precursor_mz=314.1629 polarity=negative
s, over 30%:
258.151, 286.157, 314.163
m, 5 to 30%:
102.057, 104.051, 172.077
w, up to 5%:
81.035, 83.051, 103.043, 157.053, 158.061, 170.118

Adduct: [M-H]-
Molecular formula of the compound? C16H21N5O2
Resolved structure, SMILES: C(C)C(OC1CCCC1)C(=O)Nc1ccc(-c2nnn[nH]2)cc1
Which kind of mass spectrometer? Bruker timsTOF Pro 2
Energy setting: stepped 20/40/60 eV
CCS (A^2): 190.8
